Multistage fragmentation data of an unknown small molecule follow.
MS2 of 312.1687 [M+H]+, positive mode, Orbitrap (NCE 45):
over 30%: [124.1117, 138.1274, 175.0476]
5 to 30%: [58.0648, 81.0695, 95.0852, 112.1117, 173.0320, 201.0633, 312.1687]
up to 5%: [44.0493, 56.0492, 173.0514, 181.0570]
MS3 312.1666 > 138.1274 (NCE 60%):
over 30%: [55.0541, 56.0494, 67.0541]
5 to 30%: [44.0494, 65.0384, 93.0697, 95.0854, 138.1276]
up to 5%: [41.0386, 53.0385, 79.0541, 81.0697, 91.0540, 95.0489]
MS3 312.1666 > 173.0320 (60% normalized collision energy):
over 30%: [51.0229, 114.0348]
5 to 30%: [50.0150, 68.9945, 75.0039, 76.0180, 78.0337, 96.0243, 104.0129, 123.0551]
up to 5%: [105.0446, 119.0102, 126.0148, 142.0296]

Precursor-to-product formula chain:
C16H21F3N3+ -(C7H5F3N2)-> C9H16N+
C16H21F3N3+ -(C9H17N)-> C7H4F3N2+
Determine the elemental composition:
C16H20F3N3
Structural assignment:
FC(F)(F)c1cc(N2CC(N3CC4CCCC4C3)C2)ccn1
